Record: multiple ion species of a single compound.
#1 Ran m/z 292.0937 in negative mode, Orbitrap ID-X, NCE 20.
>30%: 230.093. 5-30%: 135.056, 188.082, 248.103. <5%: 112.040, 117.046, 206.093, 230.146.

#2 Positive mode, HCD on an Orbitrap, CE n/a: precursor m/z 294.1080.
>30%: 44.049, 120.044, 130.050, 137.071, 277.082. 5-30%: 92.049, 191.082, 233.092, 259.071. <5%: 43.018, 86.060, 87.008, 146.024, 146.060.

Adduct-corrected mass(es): 293.1010 from 292.0937 as [M-H]-, 293.1007 from 294.1080 as [M+H]+.
FORMULA	C13H15N3O5
FRAGMENTS	from the [M-H]- precursor, 248.103 C12H14N3O3-; 230.093 C12H12N3O2-; 206.093 C10H12N3O2-; 188.082 C10H10N3O-; 135.056 C7H7N2O-
NP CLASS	Alkaloids / Anthranilic acid alkaloids
SMILES	CC(NC(=O)CC(=O)O)C(=O)Nc1ccccc1C(N)=O
NAME	3-[[1-(2-carbamoylanilino)-1-oxopropan-2-yl]amino]-3-oxopropanoic acid
